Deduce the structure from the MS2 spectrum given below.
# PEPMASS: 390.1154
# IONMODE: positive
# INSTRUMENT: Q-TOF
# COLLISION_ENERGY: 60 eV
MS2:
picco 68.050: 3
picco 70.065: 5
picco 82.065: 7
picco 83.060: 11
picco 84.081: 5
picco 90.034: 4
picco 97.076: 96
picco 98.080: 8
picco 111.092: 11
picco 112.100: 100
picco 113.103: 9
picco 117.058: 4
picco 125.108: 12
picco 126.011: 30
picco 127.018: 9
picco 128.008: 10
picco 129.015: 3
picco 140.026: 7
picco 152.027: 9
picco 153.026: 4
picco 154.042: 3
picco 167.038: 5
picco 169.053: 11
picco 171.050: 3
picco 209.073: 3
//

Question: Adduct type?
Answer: [M+H]+
Question: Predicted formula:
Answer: C18H20ClN5OS
Question: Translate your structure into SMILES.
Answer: CC(c1nc(-c2cccs2)no1)N1CCN(Cc2ncccc2Cl)CC1
